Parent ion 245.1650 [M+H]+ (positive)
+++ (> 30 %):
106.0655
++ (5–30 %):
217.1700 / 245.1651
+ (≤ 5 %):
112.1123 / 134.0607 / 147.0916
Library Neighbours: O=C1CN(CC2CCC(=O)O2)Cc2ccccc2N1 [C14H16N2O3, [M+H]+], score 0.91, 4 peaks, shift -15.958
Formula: C15H20N2O
Precursor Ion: C15H21N2O+
Smiles: O=C1CN(CCCC2CC2)Cc2ccccc2N1
Instrument: Bruker timsTOF Pro 2
Collision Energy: 20 eV
Ccs: 155.4
